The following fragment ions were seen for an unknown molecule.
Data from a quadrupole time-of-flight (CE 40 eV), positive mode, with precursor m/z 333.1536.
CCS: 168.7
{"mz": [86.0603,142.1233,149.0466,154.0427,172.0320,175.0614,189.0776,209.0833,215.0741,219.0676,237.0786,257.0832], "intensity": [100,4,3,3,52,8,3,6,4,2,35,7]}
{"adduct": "[M+H]+", "formula": "C14H19F3N4O2", "smiles": "N1(C(=O)Nc2cn(C)nc2C(F)(F)F)CCOCC1CC1CC1"}
